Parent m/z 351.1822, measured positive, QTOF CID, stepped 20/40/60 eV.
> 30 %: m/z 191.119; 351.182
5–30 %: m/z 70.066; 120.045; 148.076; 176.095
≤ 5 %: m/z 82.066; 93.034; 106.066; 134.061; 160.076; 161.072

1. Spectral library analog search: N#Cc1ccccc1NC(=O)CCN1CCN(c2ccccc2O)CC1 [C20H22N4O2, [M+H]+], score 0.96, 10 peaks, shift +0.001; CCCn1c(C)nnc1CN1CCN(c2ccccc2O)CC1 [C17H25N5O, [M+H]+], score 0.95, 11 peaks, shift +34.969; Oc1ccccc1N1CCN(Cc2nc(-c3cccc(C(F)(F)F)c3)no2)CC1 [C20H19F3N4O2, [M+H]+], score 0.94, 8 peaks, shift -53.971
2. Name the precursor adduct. [M+H]+
3. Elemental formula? C20H22N4O2
4. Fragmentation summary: 191.119 C11H15N2O+, 176.095 C10H12N2O+, 148.076 C9H10NO+
5. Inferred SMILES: Cn1c(CN2CCN(c3ccccc3O)CC2)nc2ccccc2c1=O
